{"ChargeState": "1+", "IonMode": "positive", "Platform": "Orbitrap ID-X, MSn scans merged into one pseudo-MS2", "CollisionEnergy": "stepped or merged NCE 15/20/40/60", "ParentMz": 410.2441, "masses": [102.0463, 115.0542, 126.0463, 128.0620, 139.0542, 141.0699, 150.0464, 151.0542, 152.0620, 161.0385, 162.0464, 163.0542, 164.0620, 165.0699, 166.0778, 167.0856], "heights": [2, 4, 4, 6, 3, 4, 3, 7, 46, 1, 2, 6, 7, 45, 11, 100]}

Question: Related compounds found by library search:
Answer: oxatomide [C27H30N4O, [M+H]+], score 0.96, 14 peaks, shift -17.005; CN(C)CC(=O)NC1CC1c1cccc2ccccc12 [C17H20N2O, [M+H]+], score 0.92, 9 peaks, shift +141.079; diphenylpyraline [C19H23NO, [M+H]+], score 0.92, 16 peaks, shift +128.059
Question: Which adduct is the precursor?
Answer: [M+H]+
Question: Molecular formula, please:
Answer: C24H31N3O3
Question: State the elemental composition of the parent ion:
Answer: C24H32N3O3+
Question: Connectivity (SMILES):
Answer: CCC(C)C(NC(=O)N1CCN(C(c2ccccc2)c2ccccc2)CC1)C(=O)O
